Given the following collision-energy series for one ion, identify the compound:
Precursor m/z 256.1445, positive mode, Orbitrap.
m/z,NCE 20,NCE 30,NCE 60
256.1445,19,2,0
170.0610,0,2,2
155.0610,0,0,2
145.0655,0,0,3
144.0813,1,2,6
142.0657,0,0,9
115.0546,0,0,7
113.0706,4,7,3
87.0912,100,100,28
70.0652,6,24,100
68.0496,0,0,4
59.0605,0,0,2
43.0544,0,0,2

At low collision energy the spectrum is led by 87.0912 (C4H11N2+); at high energy, 70.0652 (C4H8N+) takes over.
Ion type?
[M+H]+
Assign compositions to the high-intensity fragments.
87.0912 C4H11N2+, 70.0652 C4H8N+
Chemical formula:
C15H17N3O
Deduced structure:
O=C(Nc1cccc2ccccc12)NC1CCNC1
